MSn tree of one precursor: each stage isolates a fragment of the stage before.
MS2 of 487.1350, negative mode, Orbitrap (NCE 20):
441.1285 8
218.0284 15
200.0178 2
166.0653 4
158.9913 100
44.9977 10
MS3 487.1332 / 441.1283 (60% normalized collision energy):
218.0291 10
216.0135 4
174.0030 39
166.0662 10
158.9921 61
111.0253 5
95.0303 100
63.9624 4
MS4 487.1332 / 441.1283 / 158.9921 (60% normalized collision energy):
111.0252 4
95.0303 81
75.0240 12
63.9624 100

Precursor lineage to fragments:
C24H24FN2O6S-, minus CH2O2 gives C23H22FN2O4S-, minus C17H18N2O2 gives C6H4FO2S-
1. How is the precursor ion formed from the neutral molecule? [M+HCOO]-
2. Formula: C23H23FN2O4S
3. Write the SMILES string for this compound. O=S(=O)(c1ccc(F)cc1)N(CCO)CC(O)Cn1c2ccccc2c2ccccc21
